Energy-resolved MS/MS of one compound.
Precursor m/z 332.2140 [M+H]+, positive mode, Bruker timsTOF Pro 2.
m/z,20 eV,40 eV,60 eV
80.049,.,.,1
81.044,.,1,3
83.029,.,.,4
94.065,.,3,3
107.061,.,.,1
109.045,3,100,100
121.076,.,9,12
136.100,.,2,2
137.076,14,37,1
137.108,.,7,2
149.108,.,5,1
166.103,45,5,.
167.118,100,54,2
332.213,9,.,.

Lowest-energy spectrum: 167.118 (C9H15N2O+) on top. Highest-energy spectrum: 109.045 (C7H6F+) on top.
{"fragments": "167.118 C9H15N2O+, 166.103 C10H13FN+, 137.076 C9H10F+, 121.076 C7H9N2+, 109.045 C7H6F+", "formula": "C19H26FN3O", "smiles": "CCn1nccc1C1OCCC1CNC(C)Cc1ccc(F)cc1"}
